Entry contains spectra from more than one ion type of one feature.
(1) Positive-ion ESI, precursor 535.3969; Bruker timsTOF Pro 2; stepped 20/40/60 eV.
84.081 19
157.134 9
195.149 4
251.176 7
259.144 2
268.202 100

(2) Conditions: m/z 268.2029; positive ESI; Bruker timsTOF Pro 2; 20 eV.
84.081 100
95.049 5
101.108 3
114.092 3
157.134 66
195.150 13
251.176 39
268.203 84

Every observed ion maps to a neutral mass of 267.1948 from 535.3969 as [2M+H]+; 267.1956 from 268.2029 as [M+H]+.
State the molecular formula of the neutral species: C14H25N3O2
Write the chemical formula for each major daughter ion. from the [M+H]+ precursor, 251.176 C14H23N2O2+; 195.150 C11H19N2O+; 157.134 C8H17N2O+; 95.049 C6H7O+; 84.081 C5H10N+
Give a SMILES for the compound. CCC(=O)N1CCCN(C(=O)C2(N)CCCC2)CC1
Best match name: 1-[4-(1-aminocyclopentanecarbonyl)-1,4-diazepan-1-yl]propan-1-one
